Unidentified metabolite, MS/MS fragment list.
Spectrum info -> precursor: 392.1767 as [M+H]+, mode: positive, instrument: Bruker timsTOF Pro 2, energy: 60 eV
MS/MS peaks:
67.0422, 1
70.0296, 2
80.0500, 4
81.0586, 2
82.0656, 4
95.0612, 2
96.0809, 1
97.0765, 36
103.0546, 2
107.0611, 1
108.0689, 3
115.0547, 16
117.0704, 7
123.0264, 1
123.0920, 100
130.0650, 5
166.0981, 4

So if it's [M+H]+, the molecule itself is 392.1767 - 1.0073 = 391.1694 Da.
Mass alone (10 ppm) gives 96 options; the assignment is C18H25N5O3S, error +4.1 ppm, RDBE 9.
Top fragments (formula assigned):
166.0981 C8H12N3O+, loss of C10H14N2O2S
130.0650 C9H8N+, loss of C9H18N4O3S
123.0920 C7H11N2+, loss of C11H15N3O3S
117.0704 C9H9+, loss of C9H17N5O3S
115.0547 C9H7+, loss of C9H19N5O3S
97.0765 C5H9N2+, loss of C13H17N3O3S
80.0500 C5H6N+, loss of C13H20N4O3S
Answer: C18H25N5O3S, CNS(=O)(=O)c1cccc2c1CCN(C(=O)NC(C)c1cnn(C)c1C)C2
